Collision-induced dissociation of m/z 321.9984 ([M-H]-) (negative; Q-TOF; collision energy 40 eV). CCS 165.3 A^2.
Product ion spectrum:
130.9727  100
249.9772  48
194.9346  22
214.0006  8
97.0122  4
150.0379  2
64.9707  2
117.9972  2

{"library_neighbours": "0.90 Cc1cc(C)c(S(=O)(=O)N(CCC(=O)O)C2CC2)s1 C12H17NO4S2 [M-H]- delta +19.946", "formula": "C11H14ClNO4S2", "precursor_ion": "C11H13ClNO4S2-", "fragments": "249.9772 C8H9ClNO2S2-; 214.0006 C8H8NO2S2-; 194.9346 C5H4ClO2S2-; 130.9727 C5H4ClS-; 97.0122 C5H5S-", "smiles": "C1CC1N(CCC(=O)O)S(=O)(=O)c1cc(C)c(Cl)s1"}
